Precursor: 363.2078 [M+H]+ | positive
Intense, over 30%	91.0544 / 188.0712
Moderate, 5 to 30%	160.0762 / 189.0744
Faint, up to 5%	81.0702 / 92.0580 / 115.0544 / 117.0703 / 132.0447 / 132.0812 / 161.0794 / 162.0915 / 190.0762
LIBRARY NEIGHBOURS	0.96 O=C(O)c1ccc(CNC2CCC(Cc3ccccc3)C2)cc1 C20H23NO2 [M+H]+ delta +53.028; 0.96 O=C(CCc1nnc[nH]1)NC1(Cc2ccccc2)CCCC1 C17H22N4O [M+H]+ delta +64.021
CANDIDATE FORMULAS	C22H31ClO2 (-2.0 ppm), C14H28FN6O2P (+2.7 ppm), C23H26N2O2 (+3.0 ppm); 41 CHNOPSFCl formulas within 10 ppm
FORMULA	C23H26N2O2
FRAGMENTS	188.0712 C11H10NO2+, 160.0762 C10H10NO+, 117.0703 C9H9+, 91.0544 C7H7+, 81.0702 C6H9+
NAME	3-(2-oxopyrrolidin-1-yl)-N-[(1-phenylcyclopentyl)methyl]benzamide
SMILES	O=C(NCC1(c2ccccc2)CCCC1)c1cccc(N2CCCC2=O)c1
INSTRUMENT	Bruker timsTOF Pro 2
COLLISION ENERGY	40 eV
CCS	190.7
